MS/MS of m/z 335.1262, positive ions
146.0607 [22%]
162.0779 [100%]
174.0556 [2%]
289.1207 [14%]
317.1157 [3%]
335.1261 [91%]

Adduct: [M+H]+
Formula: C17H14N6O2
Fragments: 317.1157 C17H13N6O+, 289.1207 C16H13N6+, 162.0779 C7H8N5+, 146.0607 C9H8NO+
Neutral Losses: H2O (water) to 317.1157
Smiles: C1C(=O)Nc2ccccc2C1C(=O)Nc1nnc(-c2ccccn2)[nH]1
Instrument: Bruker timsTOF Pro 2
Collision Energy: 20 eV
Ccs: 184.4
